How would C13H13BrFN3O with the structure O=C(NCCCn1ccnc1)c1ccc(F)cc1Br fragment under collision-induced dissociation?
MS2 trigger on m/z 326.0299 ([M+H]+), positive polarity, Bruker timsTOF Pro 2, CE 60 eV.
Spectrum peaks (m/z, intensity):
Big peaks (30-100%): 172.9405 [C6H3BrF+] 200.9354 [C7H3BrFO+]
Mid-size peaks (5-30%): 94.0221 [C6H3F+]
